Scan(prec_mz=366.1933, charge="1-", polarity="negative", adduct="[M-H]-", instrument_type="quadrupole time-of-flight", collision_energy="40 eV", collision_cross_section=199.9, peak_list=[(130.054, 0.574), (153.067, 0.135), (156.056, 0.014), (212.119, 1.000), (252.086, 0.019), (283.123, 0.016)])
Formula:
C20H25N5O2
Compound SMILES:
c1cc2cn[nH]c2cc1CN1CCCCC1c1nnc(C2CCOCC2)o1
